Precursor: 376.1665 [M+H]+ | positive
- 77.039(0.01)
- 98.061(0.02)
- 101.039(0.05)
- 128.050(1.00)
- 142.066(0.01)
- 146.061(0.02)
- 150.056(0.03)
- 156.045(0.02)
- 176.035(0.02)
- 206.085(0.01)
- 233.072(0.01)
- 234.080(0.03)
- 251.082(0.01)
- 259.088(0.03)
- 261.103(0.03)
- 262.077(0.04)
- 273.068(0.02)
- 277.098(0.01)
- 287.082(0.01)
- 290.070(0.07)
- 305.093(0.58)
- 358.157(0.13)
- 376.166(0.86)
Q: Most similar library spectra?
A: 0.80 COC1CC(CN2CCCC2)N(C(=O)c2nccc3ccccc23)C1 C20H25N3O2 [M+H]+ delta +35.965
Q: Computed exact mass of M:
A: 375.1583
Q: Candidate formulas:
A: C10H24F2N7O4P (-0.9 ppm), C13H23FN7O3P (+2.2 ppm), C22H21N3O3 (+2.5 ppm), C14H31ClNO6P (+3.9 ppm); 83 CHNOPSFCl formulas within 10 ppm
Q: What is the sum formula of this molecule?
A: C22H21N3O3
Q: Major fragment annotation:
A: 358.157 C22H20N3O2+, 305.093 C18H13N2O3+, 261.103 C17H13N2O+, 234.080 C15H10N2O+, 128.050 C9H6N+
Q: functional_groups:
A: amide; methoxy; benzene ring; pyridine; pyrrolidine
Q: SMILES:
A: COc1ccc(C(=O)N2CCCC2)cc1NC(=O)c1ccc2ccccc2n1
Q: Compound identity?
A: N-[2-methoxy-5-(pyrrolidine-1-carbonyl)phenyl]quinoline-2-carboxamide
Q: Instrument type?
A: Bruker timsTOF Pro 2
Q: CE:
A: 20/40/60 eV combined
Q: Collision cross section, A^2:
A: 195.5
